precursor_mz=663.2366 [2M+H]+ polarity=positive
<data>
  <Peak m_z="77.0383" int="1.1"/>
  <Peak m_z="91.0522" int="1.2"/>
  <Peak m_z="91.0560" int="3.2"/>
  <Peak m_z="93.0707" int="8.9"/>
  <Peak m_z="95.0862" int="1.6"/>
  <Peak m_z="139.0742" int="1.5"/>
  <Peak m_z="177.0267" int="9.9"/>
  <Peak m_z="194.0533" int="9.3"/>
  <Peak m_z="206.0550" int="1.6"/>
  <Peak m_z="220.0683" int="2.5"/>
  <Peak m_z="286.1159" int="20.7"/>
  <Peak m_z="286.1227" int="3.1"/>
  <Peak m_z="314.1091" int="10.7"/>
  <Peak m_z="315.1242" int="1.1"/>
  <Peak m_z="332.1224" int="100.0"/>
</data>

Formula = C14H16F3N3O3
Fragments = 194.0533 C6H7F3N3O+
Smiles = Cc1c(C(F)(F)F)n[nH]c1C(=O)NC1CC2CC(C(=O)O)CC21
Instrument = Bruker timsTOF Pro 2
Collision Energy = 20/40/60 eV combined
Ccs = 231.5
